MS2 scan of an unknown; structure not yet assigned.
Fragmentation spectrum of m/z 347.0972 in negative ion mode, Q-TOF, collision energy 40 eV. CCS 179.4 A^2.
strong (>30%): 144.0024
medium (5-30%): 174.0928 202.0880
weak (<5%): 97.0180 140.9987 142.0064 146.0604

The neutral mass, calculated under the [M-H]- assumption, is 347.0972 + 1.0073 = 348.1045 Da.
Elemental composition C18H18ClFN2O2 (+1.1 ppm, RDBE 10), picked from 95 formulas within 10 ppm.
Sub-formulas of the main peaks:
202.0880 C12H12NO2-, loss of C6H5ClFN
174.0928 C11H12NO-, loss of C7H5ClFNO
144.0024 C6H4ClFN-, loss of C12H13NO2
The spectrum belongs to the C18H18ClFN2O2 compound CC(NC(=O)CCC(=O)Nc1cccc(Cl)c1F)c1ccccc1.
